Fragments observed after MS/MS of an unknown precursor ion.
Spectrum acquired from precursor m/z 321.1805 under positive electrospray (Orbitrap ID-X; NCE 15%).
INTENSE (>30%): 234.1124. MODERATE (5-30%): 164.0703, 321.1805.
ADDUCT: [M+H]+
NEUTRAL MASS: 320.1736
PRECURSOR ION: C17H25N2O4+
FRAGMENTS: 234.1124 C13H16NO3+, 164.0703 C9H10NO2+
NEUTRAL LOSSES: C4H9NO (morpholine) to 234.1124
FORMULA: C17H24N2O4
GROUPS: amide; tertiary amine; benzene ring; morpholine
SMILES: CC(C)C(=O)NCC(c1ccc2c(c1)OCO2)N1CCOCC1
